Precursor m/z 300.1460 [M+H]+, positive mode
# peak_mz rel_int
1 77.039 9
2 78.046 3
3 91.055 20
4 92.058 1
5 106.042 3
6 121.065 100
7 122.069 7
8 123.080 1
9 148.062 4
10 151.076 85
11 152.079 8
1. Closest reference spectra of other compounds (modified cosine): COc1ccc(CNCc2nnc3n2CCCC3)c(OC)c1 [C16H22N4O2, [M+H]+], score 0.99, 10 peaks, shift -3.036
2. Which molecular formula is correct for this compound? C15H17N5O2
3. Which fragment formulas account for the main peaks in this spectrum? 151.076 C9H11O2+; 148.062 C6H6N5+; 121.065 C8H9O+; 91.055 C7H7+; 77.039 C6H5+
4. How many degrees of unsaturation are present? 10
5. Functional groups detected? methoxy, benzene ring
6. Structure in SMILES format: COc1ccc(CN(C)c2ccc3nncn3n2)c(OC)c1
7. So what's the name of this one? N-[(2,4-dimethoxyphenyl)methyl]-N-methyl-[1,2,4]triazolo[4,3-b]pyridazin-6-amine
8. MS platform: Bruker timsTOF Pro 2
9. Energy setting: 40 eV
10. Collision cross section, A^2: 172.7
